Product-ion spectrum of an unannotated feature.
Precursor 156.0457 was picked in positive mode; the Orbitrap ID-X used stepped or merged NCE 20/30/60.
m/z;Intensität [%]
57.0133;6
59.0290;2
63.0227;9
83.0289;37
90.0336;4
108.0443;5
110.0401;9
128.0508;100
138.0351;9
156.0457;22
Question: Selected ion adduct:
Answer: [M+H]+
Question: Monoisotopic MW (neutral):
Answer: 155.0383
Question: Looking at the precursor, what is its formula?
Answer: C7H7FNO2+
Question: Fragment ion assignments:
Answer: 138.0351 C7H5FNO+, 128.0508 C6H7FNO+, 110.0401 C6H5FN+, 108.0443 C6H6NO+, 90.0336 C6H4N+, 63.0227 C5H3+
Question: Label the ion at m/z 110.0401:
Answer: C6H5FN+
Question: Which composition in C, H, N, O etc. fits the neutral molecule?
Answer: C7H6FNO2
Question: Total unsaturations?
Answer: 5
Question: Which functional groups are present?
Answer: carboxylic acid; pyridine; aryl fluoride
Question: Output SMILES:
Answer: OC(=O)Cc1ccc(F)cn1
Question: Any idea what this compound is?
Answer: 2-(5-FLUOROPYRIDIN-2-YL)ACETIC ACID
